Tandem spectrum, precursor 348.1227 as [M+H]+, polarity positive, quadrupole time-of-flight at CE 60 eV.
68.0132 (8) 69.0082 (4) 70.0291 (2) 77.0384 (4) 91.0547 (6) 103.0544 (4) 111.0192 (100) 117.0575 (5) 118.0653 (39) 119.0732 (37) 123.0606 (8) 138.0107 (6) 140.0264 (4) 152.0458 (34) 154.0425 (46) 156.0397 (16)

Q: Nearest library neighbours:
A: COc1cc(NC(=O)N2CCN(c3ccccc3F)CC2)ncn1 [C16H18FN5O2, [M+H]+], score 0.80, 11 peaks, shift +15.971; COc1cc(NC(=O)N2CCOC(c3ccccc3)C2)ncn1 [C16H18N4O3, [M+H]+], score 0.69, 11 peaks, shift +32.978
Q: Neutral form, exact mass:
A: 347.1149
Q: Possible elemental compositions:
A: C9H17F4N7OS (+0.8 ppm), C16H18ClN5O2 (+1.5 ppm), C16H20F3NO2S (-3.6 ppm), C10H20ClF2N5O4 (-5.1 ppm), C11H20F3N3O4S (+8.0 ppm); 75 CHNOPSFCl formulas within 10 ppm
Q: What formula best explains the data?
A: C16H18ClN5O2
Q: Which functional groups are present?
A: methoxy; aniline nitrogen; urea; benzene ring; piperazine; pyrimidine; aryl chloride
Q: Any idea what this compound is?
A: 4-(2-chlorophenyl)-N-(6-methoxypyrimidin-4-yl)piperazine-1-carboxamide
Q: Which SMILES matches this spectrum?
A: COc1cc(NC(=O)N2CCN(c3ccccc3Cl)CC2)ncn1
